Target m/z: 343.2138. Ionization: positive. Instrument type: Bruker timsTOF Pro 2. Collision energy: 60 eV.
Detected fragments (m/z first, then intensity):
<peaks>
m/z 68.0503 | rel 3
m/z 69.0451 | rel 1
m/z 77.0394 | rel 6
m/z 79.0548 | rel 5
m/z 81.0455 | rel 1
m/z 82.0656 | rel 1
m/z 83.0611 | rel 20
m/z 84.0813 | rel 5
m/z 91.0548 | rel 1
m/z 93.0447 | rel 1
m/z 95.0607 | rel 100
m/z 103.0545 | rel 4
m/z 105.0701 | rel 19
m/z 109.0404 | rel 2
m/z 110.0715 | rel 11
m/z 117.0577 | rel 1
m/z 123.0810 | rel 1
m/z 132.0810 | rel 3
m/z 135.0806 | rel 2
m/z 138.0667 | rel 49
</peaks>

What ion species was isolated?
[M+H]+
For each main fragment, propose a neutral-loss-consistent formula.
138.0667 C6H8N3O+, 95.0607 C5H7N2+, 83.0611 C4H7N2+
Formula:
C19H26N4O2
Unsaturation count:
9
Which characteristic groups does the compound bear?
urea, benzene ring, piperidine, pyrazole
Deduced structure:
Cc1cccc(C)c1OC1CCN(C(=O)NCc2cnn(C)c2)CC1
